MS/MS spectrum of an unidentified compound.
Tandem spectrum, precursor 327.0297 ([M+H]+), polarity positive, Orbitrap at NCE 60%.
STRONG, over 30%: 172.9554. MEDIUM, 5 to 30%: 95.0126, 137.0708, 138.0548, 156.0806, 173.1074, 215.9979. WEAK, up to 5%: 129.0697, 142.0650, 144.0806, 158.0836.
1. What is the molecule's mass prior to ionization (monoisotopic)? 326.0225
2. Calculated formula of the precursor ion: C14H13Cl2N2O3+
3. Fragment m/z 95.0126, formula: C5H3O2+
4. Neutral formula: C14H12Cl2N2O3
5. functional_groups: amide; benzene ring; furan; aryl chloride
6. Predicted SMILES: O=C(NCCNC(=O)c1ccc(Cl)cc1Cl)c1ccco1
